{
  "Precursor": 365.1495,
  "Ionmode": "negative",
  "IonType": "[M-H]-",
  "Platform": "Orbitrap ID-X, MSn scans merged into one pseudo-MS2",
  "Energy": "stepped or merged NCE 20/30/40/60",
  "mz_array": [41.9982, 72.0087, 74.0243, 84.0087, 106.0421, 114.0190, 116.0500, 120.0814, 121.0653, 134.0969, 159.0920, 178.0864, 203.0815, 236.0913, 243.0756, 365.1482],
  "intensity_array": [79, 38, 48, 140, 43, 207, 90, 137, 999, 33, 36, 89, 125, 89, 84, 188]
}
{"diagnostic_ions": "74.0243 = glycinate; 41.9982 = cyanate", "formula": "C21H22N2O4", "rdbe": "12", "smiles": "Cc1ccc(C)c(OCC(=O)NC(Cc2c[nH]c3ccccc23)C(=O)O)c1", "name": "2-[2-(2,5-dimethylphenoxy)acetamido]-3-(1H-indol-3-yl)propanoicacid"}
